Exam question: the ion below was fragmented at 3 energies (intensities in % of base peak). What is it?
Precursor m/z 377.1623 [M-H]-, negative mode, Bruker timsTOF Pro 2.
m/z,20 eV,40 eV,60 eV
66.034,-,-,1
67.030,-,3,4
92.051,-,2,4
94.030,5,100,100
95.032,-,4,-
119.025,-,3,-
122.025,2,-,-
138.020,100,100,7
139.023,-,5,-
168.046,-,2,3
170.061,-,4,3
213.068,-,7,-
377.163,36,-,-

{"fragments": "94.030 C5H4NO-", "formula": "C21H22N4O3", "smiles": "O=C(NC1CC(Cn2cccn2)CC1O)c1ccncc1Oc1ccccc1"}
